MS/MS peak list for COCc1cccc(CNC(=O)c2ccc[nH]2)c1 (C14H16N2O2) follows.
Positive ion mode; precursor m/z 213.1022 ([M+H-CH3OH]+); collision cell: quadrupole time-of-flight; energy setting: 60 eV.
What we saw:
strong (>30%): 77.039 [C6H5+] 91.055 [C7H7+] 94.029 [C5H4NO+] 115.054 [C9H7+] 127.055 128.062 152.063 154.066 167.073
medium (5-30%): 78.046 [C6H6+] 80.049 89.039 [C7H5+] 102.047 [C8H6+] 103.054 [C8H7+] 117.058 [C8H7N+] 119.073 [C8H9N+] 139.054 141.071 166.066 168.080
Collision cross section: 143.9
